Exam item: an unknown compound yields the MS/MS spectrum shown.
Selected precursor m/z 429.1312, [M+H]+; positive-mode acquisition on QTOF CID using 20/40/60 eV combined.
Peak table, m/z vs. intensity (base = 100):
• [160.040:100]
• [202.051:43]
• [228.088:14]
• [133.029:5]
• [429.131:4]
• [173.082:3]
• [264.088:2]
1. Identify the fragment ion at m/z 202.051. C11H8NO3+
2. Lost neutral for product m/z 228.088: C11H7NO3
3. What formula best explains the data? C22H16N6O4
4. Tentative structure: O=C(CCN1C(=O)c2ccccc2C1=O)Nc1ccc(-n2ncc3c(=O)[nH]cnc32)cc1
